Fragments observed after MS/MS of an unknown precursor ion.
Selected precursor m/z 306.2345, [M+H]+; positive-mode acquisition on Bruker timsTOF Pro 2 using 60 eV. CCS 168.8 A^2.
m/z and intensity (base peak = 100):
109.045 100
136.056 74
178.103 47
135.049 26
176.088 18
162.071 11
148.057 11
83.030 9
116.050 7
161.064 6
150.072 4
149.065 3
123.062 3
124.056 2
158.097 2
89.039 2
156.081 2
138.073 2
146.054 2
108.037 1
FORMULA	C18H28FN3
SMILES	CC(N)C1CCN(Cc2c(F)cccc2N2CCCC2)CC1
